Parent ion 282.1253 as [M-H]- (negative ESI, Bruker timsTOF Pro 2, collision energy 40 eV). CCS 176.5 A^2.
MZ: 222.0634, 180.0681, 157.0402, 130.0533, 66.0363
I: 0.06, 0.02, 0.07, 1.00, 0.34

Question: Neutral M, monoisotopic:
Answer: 283.1321
Question: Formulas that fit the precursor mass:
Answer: C7H19FN7O2P (+1.4 ppm), C16H17N3O2 (+1.8 ppm), C14H22NO3P (-4.1 ppm); 20 CHNOPSFCl formulas within 10 ppm
Question: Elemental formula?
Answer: C16H17N3O2
Question: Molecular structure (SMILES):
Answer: COCCn1ccc2cc(NC(=O)c3ccc[nH]3)ccc21
